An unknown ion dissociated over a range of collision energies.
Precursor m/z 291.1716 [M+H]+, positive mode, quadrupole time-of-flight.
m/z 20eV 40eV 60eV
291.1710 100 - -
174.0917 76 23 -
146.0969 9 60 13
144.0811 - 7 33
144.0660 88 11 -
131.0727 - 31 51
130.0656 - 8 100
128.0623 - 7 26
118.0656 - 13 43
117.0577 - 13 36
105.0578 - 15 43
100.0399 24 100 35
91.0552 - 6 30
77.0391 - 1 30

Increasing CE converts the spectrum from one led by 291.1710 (C16H23N2O3+) to one led by 130.0656 (C9H8N+).
{"fragments": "174.0917 C11H12NO+, 146.0969 C10H12N+, 144.0811 C10H10N+, 144.0660 C6H10NO3+, 131.0727 C9H9N+, 130.0656 C9H8N+, 128.0623 C10H8+, 118.0656 C8H8N+", "formula": "C16H22N2O3", "smiles": "COC1CN(C(=O)c2cc(C3CC3)[nH]c2C2CC2)CC1O", "name": "rac-(3R,4R)-1-(2,5-dicyclopropyl-1H-pyrrole-3-carbonyl)-4-methoxypyrrolidin-3-ol"}
